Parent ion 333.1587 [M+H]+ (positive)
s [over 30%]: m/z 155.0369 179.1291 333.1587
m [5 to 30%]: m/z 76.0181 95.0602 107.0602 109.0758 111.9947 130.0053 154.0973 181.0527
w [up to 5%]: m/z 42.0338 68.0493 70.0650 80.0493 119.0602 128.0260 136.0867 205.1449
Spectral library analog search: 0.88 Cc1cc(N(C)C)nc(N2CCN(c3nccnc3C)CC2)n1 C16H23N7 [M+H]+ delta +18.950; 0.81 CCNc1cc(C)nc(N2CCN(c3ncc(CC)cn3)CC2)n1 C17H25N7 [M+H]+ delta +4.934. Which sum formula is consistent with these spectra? C16H21ClN6. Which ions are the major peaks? 179.1291 C9H15N4+, 155.0369 C7H8ClN2+, 107.0602 C6H7N2+. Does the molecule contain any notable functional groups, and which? pyridine, piperazine, pyrimidine, aryl chloride. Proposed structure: Cc1cc(N(C)C)nc(N2CCN(c3ccc(Cl)cn3)CC2)n1. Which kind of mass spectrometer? Orbitrap ID-X, MSn scans merged into one pseudo-MS2. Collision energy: stepped or merged NCE 20/40/45/60.
